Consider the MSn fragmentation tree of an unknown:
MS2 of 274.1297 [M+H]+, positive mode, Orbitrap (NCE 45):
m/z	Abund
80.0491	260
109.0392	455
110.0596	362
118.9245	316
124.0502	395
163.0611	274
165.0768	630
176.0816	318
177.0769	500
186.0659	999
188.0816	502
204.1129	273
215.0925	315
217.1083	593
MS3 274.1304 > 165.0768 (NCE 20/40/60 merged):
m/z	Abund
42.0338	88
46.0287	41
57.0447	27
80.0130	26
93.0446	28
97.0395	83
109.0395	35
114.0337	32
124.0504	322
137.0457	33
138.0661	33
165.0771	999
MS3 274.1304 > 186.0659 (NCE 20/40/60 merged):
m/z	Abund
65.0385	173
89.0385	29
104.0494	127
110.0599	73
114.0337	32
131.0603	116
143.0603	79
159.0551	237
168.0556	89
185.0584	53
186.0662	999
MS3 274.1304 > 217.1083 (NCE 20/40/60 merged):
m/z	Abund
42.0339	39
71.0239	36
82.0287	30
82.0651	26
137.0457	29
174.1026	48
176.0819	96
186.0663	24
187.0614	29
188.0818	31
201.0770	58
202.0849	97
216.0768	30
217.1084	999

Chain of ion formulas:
C13H16N5O2+ -(C6H7NO)-> C7H9N4O+
C13H16N5O2+ -(C3H8N2O)-> C10H8N3O+
C13H16N5O2+ -(C2H3NO)-> C11H13N4O+
Formula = C13H15N5O2
Smiles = Cc1noc2ncnc(N3CCC4(CNC(=O)C4)C3)c12
